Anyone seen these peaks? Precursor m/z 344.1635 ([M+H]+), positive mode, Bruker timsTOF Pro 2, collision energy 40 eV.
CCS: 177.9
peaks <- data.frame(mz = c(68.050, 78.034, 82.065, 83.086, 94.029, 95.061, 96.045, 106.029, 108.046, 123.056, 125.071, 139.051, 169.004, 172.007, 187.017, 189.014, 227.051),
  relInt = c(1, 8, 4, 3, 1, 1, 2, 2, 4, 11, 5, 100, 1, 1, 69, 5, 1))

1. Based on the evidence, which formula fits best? C15H25N3O4S
2. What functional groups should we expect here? amide, alcohol, sulfonamide
3. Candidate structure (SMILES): CC(O)CN(C1CCCCC1)S(=O)(=O)c1cc(C(N)=O)n(C)c1
